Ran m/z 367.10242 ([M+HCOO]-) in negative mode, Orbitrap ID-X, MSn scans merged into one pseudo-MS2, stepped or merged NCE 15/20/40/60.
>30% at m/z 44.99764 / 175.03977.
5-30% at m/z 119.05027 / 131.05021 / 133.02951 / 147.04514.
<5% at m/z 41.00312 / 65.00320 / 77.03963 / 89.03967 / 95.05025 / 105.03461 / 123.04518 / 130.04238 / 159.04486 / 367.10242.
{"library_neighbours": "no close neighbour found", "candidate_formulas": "C13H10N10O (+1.0 ppm), C16H18O7 (-3.2 ppm), C12H14F4N4O2 (-3.3 ppm); 33 CHNOPSFCl formulas within 5 ppm", "formula": "C16H18O7", "precursor_ion": "C17H19O9-", "class": "Coumarins and derivatives / Coumarin glycosides", "groups": "alcohol; glycoside; benzene ring", "smiles": "Cc1cc(=O)oc2cc(OC3OC(C)C(O)C(O)C3O)ccc12"}
